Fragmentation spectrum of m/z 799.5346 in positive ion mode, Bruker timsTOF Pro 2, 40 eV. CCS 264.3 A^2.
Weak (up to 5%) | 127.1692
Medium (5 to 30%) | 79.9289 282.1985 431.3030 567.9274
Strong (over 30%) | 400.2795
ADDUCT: [2M+H]+
FORMULA: C22H33N5O2
PRECURSOR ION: C44H67N10O4+
